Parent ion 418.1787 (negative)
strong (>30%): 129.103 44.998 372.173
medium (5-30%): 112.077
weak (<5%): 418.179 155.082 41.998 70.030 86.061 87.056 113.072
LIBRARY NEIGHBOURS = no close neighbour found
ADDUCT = [M+HCOO]-
CANDIDATE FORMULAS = C11H26F2N7O3P (+0.6 ppm), C20H24FN3O3 (+0.9 ppm), C15H25ClFN7O (+3.2 ppm), C14H25FN7O2P (+3.6 ppm), C23H23N3O2 (+3.9 ppm); 33 CHNOPSFCl formulas within 5 ppm
FORMULA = C20H24FN3O3
SMILES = CCCNC(=O)C(C)NC(=O)NCc1cccc(Oc2ccccc2F)c1
INSTRUMENT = Orbitrap ID-X, MSn scans merged into one pseudo-MS2
COLLISION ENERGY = NCE 15/20/40/60 merged
